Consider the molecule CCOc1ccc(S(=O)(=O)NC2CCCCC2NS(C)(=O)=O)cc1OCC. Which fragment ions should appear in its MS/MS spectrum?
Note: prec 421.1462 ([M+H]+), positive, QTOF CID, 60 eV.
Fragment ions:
above 30% of base peak	79.0541 [C6H7+],81.0703 [C6H9+],91.0544 [C7H7+],109.0649 [C7H9O+],125.0237,165.0913 [C10H13O2+]
5-30%	77.0387 [C6H5+],79.0178,81.0335,94.0416,95.0493,97.0284,98.0970 [C6H12N+],107.0495 [C7H7O+],108.0205,109.0283,110.0360,119.0493 [C8H7O+],121.0288,137.0605 [C8H9O2+]
